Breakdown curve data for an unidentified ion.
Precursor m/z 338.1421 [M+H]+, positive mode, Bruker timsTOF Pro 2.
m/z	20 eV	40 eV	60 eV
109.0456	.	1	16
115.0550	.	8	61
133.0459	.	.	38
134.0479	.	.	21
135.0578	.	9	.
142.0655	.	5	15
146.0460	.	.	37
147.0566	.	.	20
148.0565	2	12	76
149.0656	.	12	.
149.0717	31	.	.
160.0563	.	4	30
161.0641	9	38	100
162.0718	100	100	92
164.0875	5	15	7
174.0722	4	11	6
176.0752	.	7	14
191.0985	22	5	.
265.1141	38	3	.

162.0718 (C10H9FN+) dominates at low energy and 161.0641 (C10H8FN+) at high energy.
Q: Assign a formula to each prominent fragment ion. 191.0985 C11H12FN2+; 176.0752 C10H9FN2+; 164.0875 C10H11FN+; 162.0718 C10H9FN+; 161.0641 C10H8FN+; 160.0563 C10H7FN+; 149.0656 C9H8FN+; 148.0565 C9H7FN+
From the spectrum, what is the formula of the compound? C18H16FN5O
Please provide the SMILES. O=C(Cn1nnc2ccccc21)NCCc1c[nH]c2ccc(F)cc12
